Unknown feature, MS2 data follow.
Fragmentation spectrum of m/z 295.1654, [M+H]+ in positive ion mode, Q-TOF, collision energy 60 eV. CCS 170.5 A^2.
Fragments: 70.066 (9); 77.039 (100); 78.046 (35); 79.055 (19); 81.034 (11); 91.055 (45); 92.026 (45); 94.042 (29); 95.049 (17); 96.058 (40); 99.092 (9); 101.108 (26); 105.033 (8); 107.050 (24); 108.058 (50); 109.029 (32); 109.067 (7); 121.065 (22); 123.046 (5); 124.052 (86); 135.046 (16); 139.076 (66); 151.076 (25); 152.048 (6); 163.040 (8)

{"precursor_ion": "C15H23N2O4+", "formula": "C15H22N2O4", "rdbe": "6", "groups": "carboxylic acid; methoxy; tertiary amine; benzene ring; piperazine", "name": "2-(3,5-dimethoxyphenyl)-2-(4-methylpiperazin-1-yl)acetic acid", "smiles": "COc1cc(OC)cc(C(C(=O)O)N2CCN(C)CC2)c1"}
